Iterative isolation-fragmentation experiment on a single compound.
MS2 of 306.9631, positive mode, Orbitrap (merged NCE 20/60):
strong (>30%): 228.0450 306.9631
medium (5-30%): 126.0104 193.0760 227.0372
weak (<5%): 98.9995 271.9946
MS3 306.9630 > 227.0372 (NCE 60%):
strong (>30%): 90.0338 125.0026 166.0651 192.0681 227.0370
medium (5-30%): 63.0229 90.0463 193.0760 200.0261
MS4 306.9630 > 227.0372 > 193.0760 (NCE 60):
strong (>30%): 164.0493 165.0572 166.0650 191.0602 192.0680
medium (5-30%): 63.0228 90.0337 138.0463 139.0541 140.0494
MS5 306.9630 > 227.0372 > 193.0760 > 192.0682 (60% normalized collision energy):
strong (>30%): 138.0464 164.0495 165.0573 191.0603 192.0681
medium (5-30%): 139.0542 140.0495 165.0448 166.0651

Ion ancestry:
C13H9BrClN2+ -(BrH)-> C13H8ClN2+
Anyone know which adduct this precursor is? [M+H]+
Neutral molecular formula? C13H8BrClN2
Molecular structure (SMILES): Clc1ccc2nc(-c3cccc(Br)c3)[nH]c2c1
